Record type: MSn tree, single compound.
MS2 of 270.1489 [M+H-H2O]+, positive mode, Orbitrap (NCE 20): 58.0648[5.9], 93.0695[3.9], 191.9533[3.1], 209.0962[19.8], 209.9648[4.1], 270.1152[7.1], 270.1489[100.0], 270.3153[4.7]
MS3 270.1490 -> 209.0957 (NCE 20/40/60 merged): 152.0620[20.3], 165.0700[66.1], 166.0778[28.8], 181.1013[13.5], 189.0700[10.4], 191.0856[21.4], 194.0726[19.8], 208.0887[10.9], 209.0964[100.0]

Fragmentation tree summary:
C17H20NO2+ -(C2H7NO)-> C15H13O+
FORMULA: C17H21NO3
CLASS: Amaryllidaceae alkaloids / Galanthamine-type amaryllidaceae alkaloids
NP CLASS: Alkaloids; Tyrosine alkaloids
SMILES: c1(OC)ccc2c3c1OC1CC(O)C=CC31CCN(C)C2
NAME: galanthamine
